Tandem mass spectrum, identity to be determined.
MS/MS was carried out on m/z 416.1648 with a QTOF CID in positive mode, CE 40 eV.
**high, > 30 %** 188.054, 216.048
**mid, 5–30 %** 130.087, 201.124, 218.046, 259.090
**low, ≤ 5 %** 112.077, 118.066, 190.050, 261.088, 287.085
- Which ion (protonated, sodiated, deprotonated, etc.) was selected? [M+H]+
- MolecularFormula: C21H25N3O4S
- Structure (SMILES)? Cc1ccc(-c2nc(CC(=O)N(C)CC(=O)N3CCC(C(=O)O)CC3)cs2)cc1
- Name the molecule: 1-(2-{N-methyl-2-[2-(4-methylphenyl)-1,3-thiazol-4-yl]acetamido}acetyl)piperidine-4-carboxylic acid
